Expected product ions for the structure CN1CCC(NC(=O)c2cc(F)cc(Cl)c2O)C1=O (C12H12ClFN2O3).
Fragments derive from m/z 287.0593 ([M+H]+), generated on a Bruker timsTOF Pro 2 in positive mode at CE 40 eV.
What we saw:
s [>30%]: 115.0873 172.9811
m [5-30%]: 98.0602 116.9908 144.9859
w [<5%]: 70.0642 87.0932 171.9964
